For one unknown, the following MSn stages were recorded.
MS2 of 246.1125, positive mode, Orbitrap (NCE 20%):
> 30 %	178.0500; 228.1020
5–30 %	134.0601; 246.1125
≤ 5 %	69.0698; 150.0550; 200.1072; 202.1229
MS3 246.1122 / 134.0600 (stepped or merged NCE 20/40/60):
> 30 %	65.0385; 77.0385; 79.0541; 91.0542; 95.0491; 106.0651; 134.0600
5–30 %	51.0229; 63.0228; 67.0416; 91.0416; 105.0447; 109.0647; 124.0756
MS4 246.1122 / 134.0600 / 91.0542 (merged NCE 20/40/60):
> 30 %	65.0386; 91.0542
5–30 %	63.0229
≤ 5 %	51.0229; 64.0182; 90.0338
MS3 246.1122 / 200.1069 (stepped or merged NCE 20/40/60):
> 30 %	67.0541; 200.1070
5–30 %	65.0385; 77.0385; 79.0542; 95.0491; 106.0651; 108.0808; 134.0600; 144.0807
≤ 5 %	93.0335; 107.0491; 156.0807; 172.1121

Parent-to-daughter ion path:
C14H16NO3+, minus C6H8O2 gives C8H8NO+, minus CHNO gives C7H7+
C14H16NO3+, minus CH2O2 gives C13H14NO+
Q: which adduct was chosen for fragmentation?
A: [M+H]+
Q: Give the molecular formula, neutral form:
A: C14H15NO3
Q: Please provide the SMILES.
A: Cc1ccc(NC(=O)C2CC=CC2)cc1C(=O)O
